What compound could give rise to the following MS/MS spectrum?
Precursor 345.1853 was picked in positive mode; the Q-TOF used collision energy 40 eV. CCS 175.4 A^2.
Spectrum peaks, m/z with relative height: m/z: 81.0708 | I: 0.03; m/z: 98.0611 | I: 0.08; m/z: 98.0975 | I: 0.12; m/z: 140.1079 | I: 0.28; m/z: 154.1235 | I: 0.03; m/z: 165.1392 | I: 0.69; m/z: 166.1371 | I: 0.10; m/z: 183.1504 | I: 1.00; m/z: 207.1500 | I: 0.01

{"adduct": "[M+H]+", "formula": "C16H28N2O4S", "smiles": "CC(C)(C)S(=O)(=O)CC(=O)N1CCCCC1CN1CCCC1=O"}
